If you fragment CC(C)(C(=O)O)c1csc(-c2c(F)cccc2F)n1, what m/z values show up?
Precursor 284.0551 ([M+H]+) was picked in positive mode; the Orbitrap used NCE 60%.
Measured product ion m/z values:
m/z,Abund
65.0382,100
238.0496,55
58.9947,28
99.0260,25
97.0103,14
55.0539,11
70.9946,9
44.9791,6
140.0303,6
210.0183,5
84.0025,5
156.9916,3
